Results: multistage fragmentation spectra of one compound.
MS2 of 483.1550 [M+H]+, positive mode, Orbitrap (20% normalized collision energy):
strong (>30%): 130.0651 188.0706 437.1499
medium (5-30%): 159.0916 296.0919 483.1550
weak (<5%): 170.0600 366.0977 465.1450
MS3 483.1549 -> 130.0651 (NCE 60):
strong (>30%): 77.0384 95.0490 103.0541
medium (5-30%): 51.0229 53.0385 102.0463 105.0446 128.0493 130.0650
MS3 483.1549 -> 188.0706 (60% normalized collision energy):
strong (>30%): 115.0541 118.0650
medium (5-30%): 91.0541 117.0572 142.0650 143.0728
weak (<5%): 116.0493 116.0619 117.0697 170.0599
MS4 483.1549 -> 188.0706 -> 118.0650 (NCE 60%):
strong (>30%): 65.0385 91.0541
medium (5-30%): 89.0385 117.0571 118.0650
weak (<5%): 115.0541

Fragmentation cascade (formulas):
C28H23N2O6+ -(C19H15NO6)-> C9H8N+
C28H23N2O6+ -(C17H13NO4)-> C11H10NO2+ -(C3H2O2)-> C8H8N+
Which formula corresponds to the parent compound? C28H22N2O6
Structural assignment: O=C(COc1ccc2c(-c3ccccc3)cc(=O)oc2c1)NC(Cc1c[nH]c2ccccc12)C(=O)O
